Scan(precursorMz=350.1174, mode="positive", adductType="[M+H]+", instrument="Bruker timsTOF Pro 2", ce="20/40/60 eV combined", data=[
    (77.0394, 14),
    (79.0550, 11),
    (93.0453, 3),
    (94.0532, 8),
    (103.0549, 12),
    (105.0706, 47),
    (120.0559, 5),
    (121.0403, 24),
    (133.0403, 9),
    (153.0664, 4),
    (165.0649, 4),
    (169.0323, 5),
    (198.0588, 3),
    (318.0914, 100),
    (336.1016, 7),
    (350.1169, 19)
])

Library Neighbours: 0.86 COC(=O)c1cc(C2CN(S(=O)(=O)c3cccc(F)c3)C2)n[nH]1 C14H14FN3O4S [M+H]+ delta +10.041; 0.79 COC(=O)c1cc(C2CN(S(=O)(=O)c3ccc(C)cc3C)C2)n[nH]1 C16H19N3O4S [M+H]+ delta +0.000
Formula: C16H19N3O4S
Precursor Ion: C16H20N3O4S+
Fragments: 318.0914 C15H16N3O3S+; 121.0403 C6H5N2O+; 105.0706 C8H9+
Groups: ester, methoxy, sulfonamide, benzene ring, pyrazole
Smiles: CCc1ccccc1S(=O)(=O)N1CC(c2cc(C(=O)OC)[nH]n2)C1
